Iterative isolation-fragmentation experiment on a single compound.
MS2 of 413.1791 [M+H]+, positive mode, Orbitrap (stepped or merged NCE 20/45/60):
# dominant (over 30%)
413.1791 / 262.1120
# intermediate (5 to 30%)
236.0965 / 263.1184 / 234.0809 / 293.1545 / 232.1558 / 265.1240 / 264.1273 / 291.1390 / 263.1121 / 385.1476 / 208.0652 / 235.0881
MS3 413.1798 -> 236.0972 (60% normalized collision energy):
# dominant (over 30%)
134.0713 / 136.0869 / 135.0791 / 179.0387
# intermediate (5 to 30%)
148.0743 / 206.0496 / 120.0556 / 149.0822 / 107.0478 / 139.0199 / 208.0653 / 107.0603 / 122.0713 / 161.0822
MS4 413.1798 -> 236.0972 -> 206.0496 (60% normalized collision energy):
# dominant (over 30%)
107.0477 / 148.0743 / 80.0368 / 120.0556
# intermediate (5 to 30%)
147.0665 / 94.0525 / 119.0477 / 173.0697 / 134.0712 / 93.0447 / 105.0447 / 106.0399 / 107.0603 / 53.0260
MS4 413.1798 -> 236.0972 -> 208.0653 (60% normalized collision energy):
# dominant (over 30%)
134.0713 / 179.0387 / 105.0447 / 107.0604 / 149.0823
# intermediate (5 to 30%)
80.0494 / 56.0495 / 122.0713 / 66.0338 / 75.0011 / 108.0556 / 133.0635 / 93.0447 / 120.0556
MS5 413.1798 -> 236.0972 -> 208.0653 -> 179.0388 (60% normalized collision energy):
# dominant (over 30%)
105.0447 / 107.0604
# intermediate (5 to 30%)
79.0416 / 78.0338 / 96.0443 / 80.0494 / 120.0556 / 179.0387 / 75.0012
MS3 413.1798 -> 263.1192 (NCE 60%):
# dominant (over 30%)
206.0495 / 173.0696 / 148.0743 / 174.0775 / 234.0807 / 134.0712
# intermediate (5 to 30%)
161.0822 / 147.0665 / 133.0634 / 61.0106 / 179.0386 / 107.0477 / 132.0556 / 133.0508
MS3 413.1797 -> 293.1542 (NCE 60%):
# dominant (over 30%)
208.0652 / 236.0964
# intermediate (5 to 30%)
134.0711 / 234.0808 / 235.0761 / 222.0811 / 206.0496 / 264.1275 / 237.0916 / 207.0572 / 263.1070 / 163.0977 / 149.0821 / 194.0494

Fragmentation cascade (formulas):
C17H29N6O2S2+ -(C7H15NO2S)-> C10H14N5S+ -(C2H6)-> C8H8N5S+
C17H29N6O2S2+ -(C7H15NO2S)-> C10H14N5S+ -(C2H4)-> C8H10N5S+ -(CH3N)-> C7H7N4S+
C17H29N6O2S2+ -(C4H8O2S)-> C13H21N6S+
Question: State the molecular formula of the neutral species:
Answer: C17H28N6O2S2
Question: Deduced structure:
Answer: CCCCS(=O)(=O)N1CCc2c(c(-c3nnc(SCC)n3CC)nn2C)C1
